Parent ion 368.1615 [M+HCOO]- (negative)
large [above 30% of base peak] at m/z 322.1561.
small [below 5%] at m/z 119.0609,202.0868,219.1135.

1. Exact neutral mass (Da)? 323.1634
2. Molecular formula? C19H21N3O2
3. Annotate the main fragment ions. 322.1561 C19H20N3O2-
4. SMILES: CC(C)C(NC(=O)c1ccccc1)C(=O)NN=Cc1ccccc1
5. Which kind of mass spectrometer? Orbitrap ID-X
6. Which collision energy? NCE 15
